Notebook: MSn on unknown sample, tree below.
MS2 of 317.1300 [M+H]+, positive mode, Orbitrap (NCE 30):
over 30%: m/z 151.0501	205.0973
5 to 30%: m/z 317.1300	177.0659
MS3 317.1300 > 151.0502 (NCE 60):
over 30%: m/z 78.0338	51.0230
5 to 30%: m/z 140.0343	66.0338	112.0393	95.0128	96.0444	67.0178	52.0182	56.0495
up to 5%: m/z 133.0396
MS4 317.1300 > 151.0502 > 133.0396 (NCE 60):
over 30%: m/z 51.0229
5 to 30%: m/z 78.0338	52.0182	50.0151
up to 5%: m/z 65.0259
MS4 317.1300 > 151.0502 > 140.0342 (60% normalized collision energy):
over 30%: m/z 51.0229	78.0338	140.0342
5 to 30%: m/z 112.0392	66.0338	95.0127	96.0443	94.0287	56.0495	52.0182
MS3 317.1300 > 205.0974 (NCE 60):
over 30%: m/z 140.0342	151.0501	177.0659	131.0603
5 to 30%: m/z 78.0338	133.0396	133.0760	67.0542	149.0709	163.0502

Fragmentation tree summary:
C17H18FN2O3+ -(C10H11FO)-> C7H7N2O2+ -(H2O)-> C7H5N2O+
C17H18FN2O3+ -(C6H5FO)-> C11H13N2O2+
Top-ranked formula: C17H17FN2O3. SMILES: O=C(O)c1ccc(N2CCC(Oc3ccc(F)cc3)CC2)nc1.
